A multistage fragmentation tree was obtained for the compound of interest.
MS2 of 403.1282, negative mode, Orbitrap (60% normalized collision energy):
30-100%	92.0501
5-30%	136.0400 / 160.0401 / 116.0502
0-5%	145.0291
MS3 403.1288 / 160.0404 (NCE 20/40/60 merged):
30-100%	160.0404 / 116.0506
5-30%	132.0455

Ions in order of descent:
C23H19N2O5-, minus C14H13NO3 gives C9H6NO2-
ADDUCT	[M-H]-
FORMULA	C23H20N2O5
CLASS	Amino acids, peptides, and analogues
SMILES	O=C(O)c1ccc(NC(=O)C(Cc2ccc(O)cc2)NC(=O)c2ccccc2)cc1
NAME	bentiromide
